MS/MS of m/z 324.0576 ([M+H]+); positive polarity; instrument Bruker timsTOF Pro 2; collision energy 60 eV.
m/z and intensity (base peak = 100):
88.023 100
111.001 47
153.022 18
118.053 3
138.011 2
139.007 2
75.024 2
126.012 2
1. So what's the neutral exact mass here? 323.0495
2. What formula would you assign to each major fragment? 153.022 C7H6ClN2+, 111.001 C4H3N2S+, 88.023 C3H6NS+
3. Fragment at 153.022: C7H6ClN2+
4. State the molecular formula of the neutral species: C14H14ClN3O2S
5. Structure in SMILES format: CCC(=O)N1CSCC1c1nc(-c2cccc(Cl)c2)no1
